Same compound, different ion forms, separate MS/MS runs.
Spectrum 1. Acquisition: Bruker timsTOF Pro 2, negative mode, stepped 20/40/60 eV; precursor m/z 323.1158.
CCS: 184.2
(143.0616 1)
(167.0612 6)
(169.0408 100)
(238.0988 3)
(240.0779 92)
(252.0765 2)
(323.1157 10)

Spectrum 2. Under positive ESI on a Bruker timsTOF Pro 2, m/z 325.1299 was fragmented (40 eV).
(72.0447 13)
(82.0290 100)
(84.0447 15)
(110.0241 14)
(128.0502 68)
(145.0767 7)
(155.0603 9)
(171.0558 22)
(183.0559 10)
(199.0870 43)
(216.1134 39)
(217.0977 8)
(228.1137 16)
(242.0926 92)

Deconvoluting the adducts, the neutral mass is 324.1231 from 323.1158 as [M-H]-; 324.1226 from 325.1299 as [M+H]+.
{"formula": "C17H16N4O3", "fragments": "from the [M+H]+ precursor, 242.0926 C13H12N3O2+; 216.1134 C12H14N3O+; 199.0870 C12H11N2O+; 128.0502 C9H6N+; 82.0290 C4H4NO+", "smiles": "CCNC(=O)c1cc(NC(=O)c2cc(C)no2)nc2ccccc12"}
